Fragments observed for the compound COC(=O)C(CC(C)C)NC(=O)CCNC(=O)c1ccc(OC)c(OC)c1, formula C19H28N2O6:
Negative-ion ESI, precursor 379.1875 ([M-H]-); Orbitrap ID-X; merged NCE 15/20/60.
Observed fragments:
41.9979 34 CNO-
110.0967 3 C7H12N-
154.0861 7 C8H12NO2-
166.0860 50 C9H12NO2-
180.0653 100 C9H10NO3-
244.1201 4
259.1436 2 C15H19N2O2-
303.1695 5 C17H23N2O3-
347.1591 63 C18H23N2O5-
